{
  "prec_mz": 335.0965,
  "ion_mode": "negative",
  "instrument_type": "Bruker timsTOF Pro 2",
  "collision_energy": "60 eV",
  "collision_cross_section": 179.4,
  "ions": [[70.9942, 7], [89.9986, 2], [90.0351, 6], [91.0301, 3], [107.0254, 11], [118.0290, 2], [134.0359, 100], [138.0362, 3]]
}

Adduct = [M-H]-
Fragments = 138.0362 C7H5FNO-; 134.0359 C6H4N3O-; 90.0351 C6H4N-
Formula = C15H14F2N4O3
Smiles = CC(=O)Nc1cccnc1NC(=O)c1oc(C2CC2)nc1C(F)F
Name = 2-cyclopropyl-4-(difluoromethyl)-N-(3-acetamidopyridin-2-yl)-1,3-oxazole-5-carboxamide
